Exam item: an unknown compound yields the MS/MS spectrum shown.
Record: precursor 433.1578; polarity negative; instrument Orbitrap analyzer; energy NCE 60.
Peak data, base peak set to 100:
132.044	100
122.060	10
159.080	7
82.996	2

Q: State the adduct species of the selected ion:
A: [M-H]-
Q: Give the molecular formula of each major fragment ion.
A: 159.080 C11H11O-, 132.044 C8H6NO-, 122.060 C7H8NO-
Q: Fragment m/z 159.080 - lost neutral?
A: C14H14N2O2S
Q: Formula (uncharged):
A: C25H26N2O3S
Q: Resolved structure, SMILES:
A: c1cc(NC(=O)C2(c3ccccc3)CCOCC2)ccc1CC(=O)NCc1cccs1
